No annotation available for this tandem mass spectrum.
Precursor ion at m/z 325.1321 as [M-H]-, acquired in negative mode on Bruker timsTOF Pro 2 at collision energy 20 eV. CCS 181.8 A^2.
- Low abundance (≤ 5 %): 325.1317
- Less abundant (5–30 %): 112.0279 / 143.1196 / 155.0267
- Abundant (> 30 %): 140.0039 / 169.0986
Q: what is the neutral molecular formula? C16H23ClN2O3
SMILES: O(C)c1ccc(CC(=O)NC(CC(C)C)C(=O)NC)c(Cl)c1
